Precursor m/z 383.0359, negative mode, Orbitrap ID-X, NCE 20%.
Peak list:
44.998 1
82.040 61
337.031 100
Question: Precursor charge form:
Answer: [M+HCOO]-
Question: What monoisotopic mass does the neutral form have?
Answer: 338.0378
Question: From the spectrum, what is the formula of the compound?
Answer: C13H15BrN4O2
Question: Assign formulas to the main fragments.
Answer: 337.031 C13H14BrN4O2-, 82.040 C3H4N3-
